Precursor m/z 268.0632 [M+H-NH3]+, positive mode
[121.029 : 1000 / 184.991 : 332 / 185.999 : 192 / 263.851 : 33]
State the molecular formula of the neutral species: C12H16N2O4S. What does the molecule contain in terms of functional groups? primary amine; sulfonamide; benzene ring; pyrrolidine. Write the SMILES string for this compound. CC1C(N)CCN1S(=O)(=O)c1ccc2c(c1)OCO2. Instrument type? Bruker timsTOF Pro 2. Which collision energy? 20/40/60 eV combined. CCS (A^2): 153.0.
